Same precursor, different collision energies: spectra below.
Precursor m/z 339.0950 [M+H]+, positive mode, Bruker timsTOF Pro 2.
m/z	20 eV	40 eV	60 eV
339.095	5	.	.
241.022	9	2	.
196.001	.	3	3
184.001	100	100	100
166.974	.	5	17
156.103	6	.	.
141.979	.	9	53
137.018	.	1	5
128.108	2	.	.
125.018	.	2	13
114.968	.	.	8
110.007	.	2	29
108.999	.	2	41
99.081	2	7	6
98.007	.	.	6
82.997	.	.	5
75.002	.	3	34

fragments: 184.001 C6H6N3S2+; 166.974 C6H3N2S2+
formula: C14H18N4O2S2
smiles: CC(C)(C)CC(=O)NCC(=O)Nc1nnc(-c2ccsc2)s1
